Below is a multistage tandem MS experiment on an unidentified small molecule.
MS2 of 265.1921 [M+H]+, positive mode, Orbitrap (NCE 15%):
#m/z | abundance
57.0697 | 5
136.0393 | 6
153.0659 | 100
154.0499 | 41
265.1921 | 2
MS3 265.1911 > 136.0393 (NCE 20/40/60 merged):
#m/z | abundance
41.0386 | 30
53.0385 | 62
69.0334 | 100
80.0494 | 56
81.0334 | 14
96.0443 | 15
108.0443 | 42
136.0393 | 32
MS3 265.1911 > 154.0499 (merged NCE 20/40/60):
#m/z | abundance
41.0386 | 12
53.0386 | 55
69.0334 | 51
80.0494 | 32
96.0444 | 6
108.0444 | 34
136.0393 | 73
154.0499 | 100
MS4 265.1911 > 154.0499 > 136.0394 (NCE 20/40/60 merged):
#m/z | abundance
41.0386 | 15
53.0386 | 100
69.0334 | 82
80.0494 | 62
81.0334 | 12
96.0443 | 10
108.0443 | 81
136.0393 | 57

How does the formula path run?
C15H25N2O2+ -(C8H19N)-> C7H6NO2+
Question: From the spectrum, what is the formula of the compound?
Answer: C15H24N2O2
Question: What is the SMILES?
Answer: C1CC1c1ocnc1C(=O)NC(C)(C)CC(C)(C)C
